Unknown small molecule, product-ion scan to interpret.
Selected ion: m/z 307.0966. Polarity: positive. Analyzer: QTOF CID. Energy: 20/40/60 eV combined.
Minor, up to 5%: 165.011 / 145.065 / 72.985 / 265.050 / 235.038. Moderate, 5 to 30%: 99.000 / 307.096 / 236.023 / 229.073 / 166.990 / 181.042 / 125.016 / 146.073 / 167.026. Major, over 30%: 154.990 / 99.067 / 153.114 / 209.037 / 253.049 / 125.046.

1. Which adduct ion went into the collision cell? [M+H]+
2. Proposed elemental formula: C14H15ClN4O2
3. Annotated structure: Cn1cnnc1NC(=O)c1c(Cl)cccc1OCC1CC1
